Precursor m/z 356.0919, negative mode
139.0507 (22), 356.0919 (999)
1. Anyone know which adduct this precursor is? [M-H]-
2. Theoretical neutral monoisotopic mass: 357.0993
3. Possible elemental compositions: C17H16ClN5O2 (-0.2 ppm), C9H17ClF5N5O2 (+0.2 ppm), C17H24ClNOS2 (+1.1 ppm), C11H20FN3O7S (-4.0 ppm); 47 CHNOPSFCl formulas within 5 ppm
4. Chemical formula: C17H16ClN5O2
5. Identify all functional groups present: amide; benzene ring; pyrazole; pyrimidine; aryl chloride
6. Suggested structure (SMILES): c1ccc(Cl)c(C(=O)Nc2cc(C)nn2-c2nc(=O)c(C)c(C)[nH]2)c1
7. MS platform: Orbitrap ID-X
8. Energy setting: 20% (normalized)
